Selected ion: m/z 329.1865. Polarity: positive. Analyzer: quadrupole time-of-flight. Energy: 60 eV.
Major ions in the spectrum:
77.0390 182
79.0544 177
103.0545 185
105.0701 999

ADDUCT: [M+H]+
FORMULA: C19H24N2O3
SMILES: C1C(C(=O)N2CC(O)(C3CC3)C2)CC(=O)N1Cc1ccc(C)cc1
